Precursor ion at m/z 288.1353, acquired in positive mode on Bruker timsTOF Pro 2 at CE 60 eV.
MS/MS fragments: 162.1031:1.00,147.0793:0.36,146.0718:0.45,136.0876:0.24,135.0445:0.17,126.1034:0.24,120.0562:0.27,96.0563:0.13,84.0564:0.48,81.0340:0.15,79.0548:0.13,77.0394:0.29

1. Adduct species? [M+H]+
2. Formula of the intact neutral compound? C15H17N3O3
3. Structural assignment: C(C)(C)c1cc(NC(=O)C2COc3ccccc3O2)[nH]n1
